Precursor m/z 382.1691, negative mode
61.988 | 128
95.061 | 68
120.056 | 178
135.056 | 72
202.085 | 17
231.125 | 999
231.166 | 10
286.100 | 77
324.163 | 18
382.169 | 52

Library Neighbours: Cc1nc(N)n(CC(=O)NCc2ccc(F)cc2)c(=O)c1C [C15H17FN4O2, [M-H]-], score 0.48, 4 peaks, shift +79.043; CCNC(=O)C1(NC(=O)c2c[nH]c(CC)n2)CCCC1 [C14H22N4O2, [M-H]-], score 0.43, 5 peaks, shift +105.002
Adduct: [M-H]-
Neutral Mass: 383.1758
Candidate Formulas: C17H23F2N5O3 (-1.4 ppm), C20H22FN5O2 (+1.6 ppm), C20H30FNOS2 (+2.8 ppm); 33 CHNOPSFCl formulas within 5 ppm
Formula: C20H22FN5O2
Groups: amide, benzene ring, pyrazole, pyrimidine, aryl fluoride
Smiles: CCCc1cc(=O)n(CC(=O)Nc2cccc(F)c2)c(-n2nc(C)cc2C)n1
Instrument: Orbitrap ID-X
Collision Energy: NCE 20/30/60 merged
